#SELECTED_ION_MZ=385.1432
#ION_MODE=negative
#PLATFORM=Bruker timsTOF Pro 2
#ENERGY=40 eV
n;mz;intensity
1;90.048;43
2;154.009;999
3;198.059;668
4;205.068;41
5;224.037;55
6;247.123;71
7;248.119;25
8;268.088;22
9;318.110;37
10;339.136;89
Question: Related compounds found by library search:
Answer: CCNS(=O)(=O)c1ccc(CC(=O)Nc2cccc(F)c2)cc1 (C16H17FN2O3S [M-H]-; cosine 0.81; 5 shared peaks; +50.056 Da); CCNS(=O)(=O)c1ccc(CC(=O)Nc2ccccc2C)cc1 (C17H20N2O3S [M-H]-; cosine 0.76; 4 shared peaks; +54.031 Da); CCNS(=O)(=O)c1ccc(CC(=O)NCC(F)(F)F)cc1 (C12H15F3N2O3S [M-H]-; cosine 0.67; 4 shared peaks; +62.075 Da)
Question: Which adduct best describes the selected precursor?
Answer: [M+HCOO]-
Question: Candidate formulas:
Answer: C11H25ClN6O2S (+0.5 ppm), C16H24N2O4S (-2.0 ppm), C10H22FN6O4P (+7.6 ppm); 60 CHNOPSFCl formulas within 10 ppm
Question: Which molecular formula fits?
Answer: C16H24N2O4S
Question: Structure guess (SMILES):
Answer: O=C(Cc1ccc(S(=O)(=O)N(C)C)cc1)NC1CCC1COC
Question: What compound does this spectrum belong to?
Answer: 2-[4-(dimethylsulfamoyl)phenyl]-N-[(1R,2S)-2-(methoxymethyl)cyclobutyl]acetamide
